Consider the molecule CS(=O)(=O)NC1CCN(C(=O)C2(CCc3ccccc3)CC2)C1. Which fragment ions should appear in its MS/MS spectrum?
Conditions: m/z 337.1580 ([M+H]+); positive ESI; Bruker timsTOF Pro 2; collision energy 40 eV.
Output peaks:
91.055 77 C7H7+
103.055 8 C8H7+
105.034 3 C7H5O+
105.070 10 C8H9+
113.071 4 C5H9N2O+
115.054 8 C9H7+
116.063 3 C9H8+
117.070 45 C9H9+
128.062 4 C10H8+
129.070 10 C10H9+
130.078 6 C10H10+
131.050 27 C9H7O+
131.086 14 C10H11+
143.086 13 C11H11+
145.065 5 C10H9O+
145.102 100 C11H13+
153.071 4 C12H9+
155.086 16 C12H11+
173.096 8 C12H13O+
176.032 5
Collision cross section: 173.4
